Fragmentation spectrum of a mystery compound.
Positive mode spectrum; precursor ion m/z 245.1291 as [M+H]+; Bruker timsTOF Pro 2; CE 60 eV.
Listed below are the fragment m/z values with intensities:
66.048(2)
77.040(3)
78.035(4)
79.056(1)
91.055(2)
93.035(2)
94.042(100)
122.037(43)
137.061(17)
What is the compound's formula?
C14H16N2O2
Molecular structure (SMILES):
O(C)c1ccc(CN(C)c2ccccn2)cc1O
